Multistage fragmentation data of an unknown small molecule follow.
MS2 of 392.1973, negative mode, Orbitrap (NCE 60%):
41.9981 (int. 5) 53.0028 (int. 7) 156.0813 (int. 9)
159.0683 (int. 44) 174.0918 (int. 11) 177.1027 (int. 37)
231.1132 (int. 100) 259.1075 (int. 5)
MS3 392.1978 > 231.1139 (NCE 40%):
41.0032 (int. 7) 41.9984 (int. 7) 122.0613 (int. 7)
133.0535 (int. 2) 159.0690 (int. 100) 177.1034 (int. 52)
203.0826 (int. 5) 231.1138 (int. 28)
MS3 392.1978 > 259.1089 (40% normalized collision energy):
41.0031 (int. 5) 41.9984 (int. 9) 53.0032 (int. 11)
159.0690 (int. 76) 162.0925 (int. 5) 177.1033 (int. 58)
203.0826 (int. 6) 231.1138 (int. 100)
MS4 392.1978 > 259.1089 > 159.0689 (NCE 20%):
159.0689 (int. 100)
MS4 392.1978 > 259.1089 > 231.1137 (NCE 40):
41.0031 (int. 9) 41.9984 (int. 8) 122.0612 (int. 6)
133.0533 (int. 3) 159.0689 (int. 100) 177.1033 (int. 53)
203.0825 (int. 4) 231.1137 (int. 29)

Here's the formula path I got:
C23H26N3O3- -(C10H11NO)-> C13H15N2O2-
C23H26N3O3- -(C9H11N)-> C14H15N2O3- -(C4H6NO2)-> C10H9NO-
C23H26N3O3- -(C9H11N)-> C14H15N2O3- -(CO)-> C13H15N2O2-
1. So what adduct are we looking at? [M-H]-
2. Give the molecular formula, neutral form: C23H27N3O3
3. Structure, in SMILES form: CCc1ccccc1N1CC(C(=O)Nc2ccc(CC(=O)N(C)C)cc2)CC1=O
4. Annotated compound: N-{4-[(dimethylcarbamoyl)methyl]phenyl}-1-(2-ethylphenyl)-5-oxopyrrolidine-3-carboxamide
